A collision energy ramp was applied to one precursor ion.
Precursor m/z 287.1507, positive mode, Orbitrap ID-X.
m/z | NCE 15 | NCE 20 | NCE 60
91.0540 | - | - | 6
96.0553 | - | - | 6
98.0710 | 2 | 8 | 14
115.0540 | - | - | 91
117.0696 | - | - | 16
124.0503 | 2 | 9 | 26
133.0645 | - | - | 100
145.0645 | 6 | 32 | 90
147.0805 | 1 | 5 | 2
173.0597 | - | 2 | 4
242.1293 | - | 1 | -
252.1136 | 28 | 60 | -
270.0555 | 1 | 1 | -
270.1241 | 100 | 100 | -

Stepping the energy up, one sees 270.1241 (C15H16N3O2+) lose its lead to 133.0645 (C9H9O+).
1. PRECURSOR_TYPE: [M+H]+
2. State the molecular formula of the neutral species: C15H18N4O2
3. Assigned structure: COc1cccc2c1CCC2(N)C(=O)Nc1ccn(C)n1
